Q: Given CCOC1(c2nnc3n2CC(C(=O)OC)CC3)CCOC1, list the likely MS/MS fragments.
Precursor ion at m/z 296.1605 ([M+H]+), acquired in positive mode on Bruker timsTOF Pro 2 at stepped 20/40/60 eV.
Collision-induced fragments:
**INTERMEDIATE, 5-30%** 122.0719 [C6H8N3+] / 150.0668 [C7H8N3O+] / 162.1033 [C9H12N3+] / 182.0931 [C8H12N3O2+] / 190.0984 [C10H12N3O+] / 208.1089 [C10H14N3O2+] / 222.0881 [C10H12N3O3+] / 222.1246 [C11H16N3O2+]
**DOMINANT, above 30% of base peak** 250.1196 [C12H16N3O3+] / 296.1612 [C14H22N3O4+]
CCS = 164.2
